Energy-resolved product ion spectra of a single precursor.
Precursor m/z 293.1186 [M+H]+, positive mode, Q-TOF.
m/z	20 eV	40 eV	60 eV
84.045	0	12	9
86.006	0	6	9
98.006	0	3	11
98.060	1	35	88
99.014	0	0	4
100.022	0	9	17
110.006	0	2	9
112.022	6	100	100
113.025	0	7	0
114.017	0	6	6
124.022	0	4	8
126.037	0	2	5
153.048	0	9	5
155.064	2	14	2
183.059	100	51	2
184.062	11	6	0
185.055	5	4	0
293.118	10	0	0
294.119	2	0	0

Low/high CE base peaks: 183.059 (C8H11N2OS+) / 112.022 (C5H6NS+).
1. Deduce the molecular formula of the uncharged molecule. C12H16N6OS
2. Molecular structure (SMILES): c1csc(C2CN(Cc3nnnn3C3CC3)CCO2)n1
